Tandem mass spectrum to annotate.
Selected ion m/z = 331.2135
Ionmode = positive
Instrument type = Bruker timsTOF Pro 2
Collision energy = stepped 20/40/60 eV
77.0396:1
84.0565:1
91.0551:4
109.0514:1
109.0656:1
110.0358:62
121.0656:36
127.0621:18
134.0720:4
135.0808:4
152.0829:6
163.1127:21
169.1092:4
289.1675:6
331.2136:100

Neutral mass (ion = [M+H]+): 331.2135 - 1.0073 = 330.2062 Da.
19 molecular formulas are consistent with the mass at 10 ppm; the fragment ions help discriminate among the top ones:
C15H27FN4O3 -1.5 ppm, 100%
C18H26N4O2 +2.0 ppm, 100%
C16H31N2O3P -3.0 ppm, 100%
C11H23FN10O +6.6 ppm, 100%
Candidate C18H26N4O2 preferred (+2.0 ppm, RDBE 8); candidates such as C15H27FN4O3 achieve the same coverage only with more heteroatom kinds.
Annotated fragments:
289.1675 C15H21N4O2+, loss of propene (C3H6)
169.1092 C7H13N4O+, loss of C11H14O
163.1127 C11H15O+, loss of C7H12N4O
152.0829 C7H10N3O+, loss of C11H17NO
134.0720 C7H8N3+, loss of C11H19NO2
127.0621 C4H7N4O+, loss of C14H20O
121.0656 C8H9O+, loss of C10H18N4O; methoxybenzyl
110.0358 C4H4N3O+, loss of C14H23NO
91.0551 C7H7+, loss of C11H20N4O2; benzyl/tropylium
Q: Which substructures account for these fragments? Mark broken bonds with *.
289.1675 *n1ncc(C(=O)NC(C)(C)Cc2ccc(OC)cc2)c1N
169.1092 *NC(=O)c1cnn(C(C)C)c1N
163.1127 *C(C)(C)Cc1ccc(OC)cc1
152.0829 *C(=O)c1cnn(C(C)C)c1N
What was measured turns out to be COc1ccc(CC(C)(C)NC(=O)c2cnn(C(C)C)c2N)cc1, i.e. C18H26N4O2.
